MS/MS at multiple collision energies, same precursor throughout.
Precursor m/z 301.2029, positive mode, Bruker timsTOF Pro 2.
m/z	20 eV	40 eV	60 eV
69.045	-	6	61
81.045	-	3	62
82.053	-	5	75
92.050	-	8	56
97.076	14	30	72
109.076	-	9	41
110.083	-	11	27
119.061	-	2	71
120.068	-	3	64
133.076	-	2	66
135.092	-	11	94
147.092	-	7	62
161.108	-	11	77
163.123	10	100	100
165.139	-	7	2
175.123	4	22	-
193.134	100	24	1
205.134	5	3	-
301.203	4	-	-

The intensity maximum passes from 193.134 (C11H17N2O+) at low energy to 163.123 (C10H15N2+) at high energy.
ADDUCT: [M+H]+
FRAGMENTS: 193.134 C11H17N2O+, 175.123 C11H15N2+, 163.123 C10H15N2+, 161.108 C10H13N2+, 147.092 C9H11N2+, 135.092 C8H11N2+, 133.076 C8H9N2+, 120.068 C7H8N2+
FORMULA: C17H24N4O
SMILES: CCn1ccnc1C(NCc1cccnc1)C1CCOCC1
